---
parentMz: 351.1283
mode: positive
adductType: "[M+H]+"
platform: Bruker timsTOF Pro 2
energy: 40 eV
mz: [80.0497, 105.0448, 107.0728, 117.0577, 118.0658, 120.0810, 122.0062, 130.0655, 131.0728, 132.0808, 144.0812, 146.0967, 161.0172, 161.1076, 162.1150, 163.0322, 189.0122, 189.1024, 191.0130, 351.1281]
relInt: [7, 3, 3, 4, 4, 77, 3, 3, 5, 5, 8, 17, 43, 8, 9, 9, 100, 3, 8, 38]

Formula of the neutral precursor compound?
C19H18N4OS
Substructure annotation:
amide; pyridine; piperidine; thiazole
Compound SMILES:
O=C(c1cnc(-c2ccccn2)s1)N1CCC(c2ccncc2)CC1
